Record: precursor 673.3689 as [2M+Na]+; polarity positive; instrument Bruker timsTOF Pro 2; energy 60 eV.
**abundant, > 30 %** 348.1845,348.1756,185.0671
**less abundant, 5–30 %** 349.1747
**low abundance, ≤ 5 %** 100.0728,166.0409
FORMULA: C18H23N5O
SMILES: Cc1nc2ncnn2c(NCc2ccccc2COC(C)C)c1C
